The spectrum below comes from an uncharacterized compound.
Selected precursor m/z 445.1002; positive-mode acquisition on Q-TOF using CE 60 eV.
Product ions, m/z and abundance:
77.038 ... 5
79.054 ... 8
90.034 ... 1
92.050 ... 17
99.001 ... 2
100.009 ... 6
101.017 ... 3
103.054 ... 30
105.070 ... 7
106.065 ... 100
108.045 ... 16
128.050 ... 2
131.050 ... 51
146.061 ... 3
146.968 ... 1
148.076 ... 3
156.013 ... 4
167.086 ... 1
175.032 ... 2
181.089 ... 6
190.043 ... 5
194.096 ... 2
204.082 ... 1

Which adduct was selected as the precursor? [M+H]+
Proposed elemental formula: C20H20N4O4S2
Can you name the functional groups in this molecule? amide, sulfonamide, benzene ring, thiazole
SMILES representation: CC(=O)NC(CC(=O)Nc1ccc(S(=O)(=O)Nc2nccs2)cc1)c1ccccc1
